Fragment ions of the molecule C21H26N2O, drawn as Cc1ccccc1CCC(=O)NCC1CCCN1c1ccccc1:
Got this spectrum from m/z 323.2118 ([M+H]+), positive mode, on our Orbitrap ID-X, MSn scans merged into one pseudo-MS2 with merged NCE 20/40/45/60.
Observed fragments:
51.023 = 13 <C4H3+>
55.054 = 2 <C4H7+>
77.038 = 6 <C6H5+>
79.054 = 4 <C6H7+>
84.080 = 6 <C5H10N+>
91.054 = 5 <C7H7+>
95.049 = 18 <C6H7O+>
104.049 = 20 <C7H6N+>
105.045 = 5 <C6H5N2+>
105.070 = 10 <C8H9+>
106.065 = 30 <C7H8N+>
117.057 = 3 <C8H7N+>
118.065 = 9 <C8H8N+>
119.085 = 9 <C9H11+>
130.065 = 10 <C9H8N+>
132.081 = 21 <C9H10N+>
144.081 = 2 <C10H10N+>
158.096 = 24 <C11H12N+>
160.112 = 100 <C11H14N+>
323.211 = 75 <C21H27N2O+>
